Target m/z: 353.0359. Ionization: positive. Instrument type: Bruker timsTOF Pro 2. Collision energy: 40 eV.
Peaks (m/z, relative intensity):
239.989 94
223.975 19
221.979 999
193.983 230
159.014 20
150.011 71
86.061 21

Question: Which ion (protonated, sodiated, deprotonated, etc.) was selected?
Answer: [M+H]+
Question: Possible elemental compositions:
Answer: C8H12F4N4O3S2 (-0.2 ppm), C15H13ClN2O4S (+0.5 ppm), C15H19Cl2FS2 (-0.9 ppm); 150 CHNOPSFCl formulas within 10 ppm
Question: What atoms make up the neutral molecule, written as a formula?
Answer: C15H13ClN2O4S
Question: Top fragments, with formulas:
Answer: 221.979 C10H5ClNOS+; 193.983 C9H5ClNS+
Question: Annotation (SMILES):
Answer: c1(-c2nc(C(=O)N3CCOC(C(=O)O)C3)cs2)ccc(Cl)cc1
